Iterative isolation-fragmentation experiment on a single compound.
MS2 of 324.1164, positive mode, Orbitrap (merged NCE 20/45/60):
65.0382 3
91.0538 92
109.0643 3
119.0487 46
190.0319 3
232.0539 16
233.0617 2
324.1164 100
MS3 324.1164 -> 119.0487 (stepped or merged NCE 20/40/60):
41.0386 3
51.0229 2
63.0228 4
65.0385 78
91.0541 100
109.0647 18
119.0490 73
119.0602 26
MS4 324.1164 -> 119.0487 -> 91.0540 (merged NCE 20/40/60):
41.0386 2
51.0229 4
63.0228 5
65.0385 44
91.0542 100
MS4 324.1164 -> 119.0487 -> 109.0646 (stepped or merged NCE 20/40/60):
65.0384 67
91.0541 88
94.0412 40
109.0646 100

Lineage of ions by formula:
C18H18N3OS+ -(C10H11N3S)-> C8H7O+ -(CO)-> C7H7+
1. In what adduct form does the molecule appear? [M+H]+
2. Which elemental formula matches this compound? C18H17N3OS
3. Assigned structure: n1c(NCc2ccccc2)sc(C(=O)c2ccc(C)cc2)c1N
